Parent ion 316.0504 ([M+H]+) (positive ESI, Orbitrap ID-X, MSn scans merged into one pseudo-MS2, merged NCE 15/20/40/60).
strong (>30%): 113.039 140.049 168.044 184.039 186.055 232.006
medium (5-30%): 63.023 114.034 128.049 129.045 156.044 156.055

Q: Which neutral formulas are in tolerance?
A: C8H12F2N3O6P (-0.2 ppm), C14H15Cl2NO3 (+0.7 ppm), C13H9N5O3S (+1.6 ppm); 37 CHNOPSFCl formulas within 5 ppm
Q: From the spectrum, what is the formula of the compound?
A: C13H9N5O3S
Q: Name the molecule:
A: 2-oxo-N-(1H-1,2,4-triazol-5-yl)-1,2-dihydrobenzo[cd]indole-6-sulfonamide
Q: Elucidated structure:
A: c1cc2c3c(ccc(S(=O)(=O)Nc4ncn[nH]4)c3c1)NC2=O
